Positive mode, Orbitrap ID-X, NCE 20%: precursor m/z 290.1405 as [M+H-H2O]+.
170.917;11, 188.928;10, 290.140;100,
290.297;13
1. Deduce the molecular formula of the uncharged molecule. C17H17N5O
